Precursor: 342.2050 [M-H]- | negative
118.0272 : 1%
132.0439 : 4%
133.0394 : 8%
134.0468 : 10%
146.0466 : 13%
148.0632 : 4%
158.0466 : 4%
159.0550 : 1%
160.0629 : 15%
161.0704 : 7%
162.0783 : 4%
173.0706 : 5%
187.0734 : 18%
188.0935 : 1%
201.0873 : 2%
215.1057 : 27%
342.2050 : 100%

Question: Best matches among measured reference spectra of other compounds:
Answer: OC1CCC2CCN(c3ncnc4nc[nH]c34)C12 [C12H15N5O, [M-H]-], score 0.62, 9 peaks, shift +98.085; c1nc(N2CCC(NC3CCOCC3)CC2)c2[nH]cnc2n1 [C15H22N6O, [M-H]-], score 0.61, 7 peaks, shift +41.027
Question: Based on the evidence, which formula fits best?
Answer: C17H25N7O
Question: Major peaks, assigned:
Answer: 215.1057 C10H11N6-; 187.0734 C8H7N6-; 160.0629 C7H6N5-
Question: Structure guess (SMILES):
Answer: CC1CCCCN1C(=O)CN1CCN(c2ncnc3nc[nH]c23)CC1
Question: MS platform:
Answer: Bruker timsTOF Pro 2
Question: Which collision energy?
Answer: 40 eV
Question: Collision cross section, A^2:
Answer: 191.0
